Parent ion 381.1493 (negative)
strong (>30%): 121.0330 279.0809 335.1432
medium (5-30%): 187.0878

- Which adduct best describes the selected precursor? [M+HCOO]-
- Which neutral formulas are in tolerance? C17H24N2O3S (+1.0 ppm), C12H19F3N6O2 (-3.2 ppm), C14H23ClF2N4O (-5.2 ppm); 50 CHNOPSFCl formulas within 10 ppm
- Identify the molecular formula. C17H24N2O3S
- MS2 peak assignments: 335.1432 C17H23N2O3S-; 279.0809 C13H15N2O3S-; 121.0330 C4H9O2S-
- Groups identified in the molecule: amide, sulfone, benzene ring, indole
- What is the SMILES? CC(C)(C)S(=O)(=O)CCNC(=O)CCn1ccc2ccccc21
- Instrument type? Bruker timsTOF Pro 2
- Collision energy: 20 eV
- CCS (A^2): 194.3
